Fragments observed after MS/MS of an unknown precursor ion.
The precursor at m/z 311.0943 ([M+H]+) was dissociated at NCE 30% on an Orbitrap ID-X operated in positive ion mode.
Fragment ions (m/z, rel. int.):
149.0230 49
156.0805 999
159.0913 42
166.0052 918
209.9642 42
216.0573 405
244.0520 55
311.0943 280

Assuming [M+H]+, subtracting the adduct gives 311.0943 - 1.0073 = 310.0870 Da for the neutral.
At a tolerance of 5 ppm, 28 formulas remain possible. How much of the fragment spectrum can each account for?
C18H15ClN2O -0.9 ppm, 96%
C13H12F2N4O3 -2.3 ppm, 98%
C14H16FN2O3P -4.0 ppm, 98%
Tie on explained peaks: C18H15ClN2O vs C13H12F2N4O3. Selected C18H15ClN2O at -0.9 ppm, RDBE 12.
Assigned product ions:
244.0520 C14H11ClNO+, loss of C4H5N
216.0573 C13H11ClN+, loss of C5H5NO
166.0052 C8H5ClNO+, loss of C10H11N
156.0805 C11H10N+, loss of C7H6ClNO
Structure: O=C(Nc1ccccc1Cl)C(c1ccccc1)n1cccc1 (C18H15ClN2O).
Stereo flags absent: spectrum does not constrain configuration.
